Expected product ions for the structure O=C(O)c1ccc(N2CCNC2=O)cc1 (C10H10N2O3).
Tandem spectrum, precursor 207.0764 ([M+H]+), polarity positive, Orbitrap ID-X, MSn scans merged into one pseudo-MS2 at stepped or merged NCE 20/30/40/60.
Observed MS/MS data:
77.0384 : 9 / 91.0541 : 26 / 93.0573 : 9 / 95.0491 : 9 / 106.0652 : 10 / 118.0650 : 48 /
120.0808 : 43 / 161.0709 : 9 / 163.0865 : 100 / 179.0815 : 12 / 189.0657 : 28 / 207.0765 : 71
